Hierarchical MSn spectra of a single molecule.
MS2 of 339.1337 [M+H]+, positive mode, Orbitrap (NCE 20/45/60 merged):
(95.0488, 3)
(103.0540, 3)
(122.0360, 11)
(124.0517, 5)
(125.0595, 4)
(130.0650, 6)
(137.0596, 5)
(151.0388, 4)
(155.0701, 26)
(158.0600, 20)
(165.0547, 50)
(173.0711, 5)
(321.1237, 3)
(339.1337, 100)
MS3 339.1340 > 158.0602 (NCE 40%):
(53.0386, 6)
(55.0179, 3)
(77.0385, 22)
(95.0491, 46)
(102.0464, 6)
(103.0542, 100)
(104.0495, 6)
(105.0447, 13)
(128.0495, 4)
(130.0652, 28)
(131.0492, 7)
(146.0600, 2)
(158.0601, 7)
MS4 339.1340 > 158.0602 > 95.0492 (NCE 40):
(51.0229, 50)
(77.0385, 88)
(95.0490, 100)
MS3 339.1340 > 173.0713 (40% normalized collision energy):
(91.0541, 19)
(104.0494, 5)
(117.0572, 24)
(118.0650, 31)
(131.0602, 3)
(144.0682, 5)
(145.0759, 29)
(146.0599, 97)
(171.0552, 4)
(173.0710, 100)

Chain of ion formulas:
C19H19N2O4+ -(C9H11NO3)-> C10H8NO+ -(C4HN)-> C6H7O+
C19H19N2O4+ -(C9H10O3)-> C10H9N2O+
1. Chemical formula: C19H18N2O4
2. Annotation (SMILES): COc1cc(OC)cc(C(=O)NCc2cncc(-c3ccco3)c2)c1
